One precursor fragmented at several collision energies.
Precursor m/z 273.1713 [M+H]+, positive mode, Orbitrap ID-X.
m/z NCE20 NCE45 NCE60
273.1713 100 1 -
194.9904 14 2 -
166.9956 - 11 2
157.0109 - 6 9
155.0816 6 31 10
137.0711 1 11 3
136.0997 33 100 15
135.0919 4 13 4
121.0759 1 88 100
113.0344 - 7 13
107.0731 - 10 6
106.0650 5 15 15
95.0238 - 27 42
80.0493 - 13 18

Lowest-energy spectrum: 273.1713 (C15H21N4O+) on top. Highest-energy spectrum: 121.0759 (C7H9N2+) on top.
For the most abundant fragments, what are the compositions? 137.0711 C7H9N2O+, 136.0997 C8H12N2+, 135.0919 C8H11N2+, 121.0759 C7H9N2+, 106.0650 C7H8N+, 95.0238 C4H3N2O+, 80.0493 C5H6N+
What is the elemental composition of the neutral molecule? C15H20N4O
Any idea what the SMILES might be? CC(c1ccncc1)N(C)C(=O)c1ccn(C(C)C)n1
Proposed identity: N-methyl-1-(propan-2-yl)-N-[1-(pyridin-4-yl)ethyl]-1H-pyrazole-3-carboxamide
